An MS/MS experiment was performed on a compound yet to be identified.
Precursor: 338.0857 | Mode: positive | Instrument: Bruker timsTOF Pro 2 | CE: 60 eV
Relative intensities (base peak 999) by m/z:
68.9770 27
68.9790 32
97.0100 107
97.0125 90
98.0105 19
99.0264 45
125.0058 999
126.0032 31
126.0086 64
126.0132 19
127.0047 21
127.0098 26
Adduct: [M+Na]+
Formula: C14H21NO3S2
Groups: amide; thiophene
Smiles: Cc1cscc1C(=O)N(C)C1CCCCC1S(C)(=O)=O
